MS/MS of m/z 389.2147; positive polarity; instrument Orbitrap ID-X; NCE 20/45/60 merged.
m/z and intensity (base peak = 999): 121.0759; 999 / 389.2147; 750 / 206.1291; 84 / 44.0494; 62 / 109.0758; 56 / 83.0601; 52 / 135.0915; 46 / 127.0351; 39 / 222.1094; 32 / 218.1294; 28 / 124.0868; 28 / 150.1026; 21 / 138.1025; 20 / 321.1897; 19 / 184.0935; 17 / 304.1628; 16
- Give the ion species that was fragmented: [M+H]+
- Propose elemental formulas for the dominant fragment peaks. 206.1291 C11H16N3O+; 121.0759 C7H9N2+; 44.0494 C2H6N+
- Formula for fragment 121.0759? C7H9N2+
- Mass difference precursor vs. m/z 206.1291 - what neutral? C10H11F2N
- what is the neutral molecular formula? C21H26F2N4O
- Key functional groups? amide, tertiary amine, benzene ring, pyrrolidine, imidazole, aryl fluoride
- Give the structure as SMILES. Cn1ccnc1C1CN(CCCc2c(F)cccc2F)CC1NC(=O)C1CC1
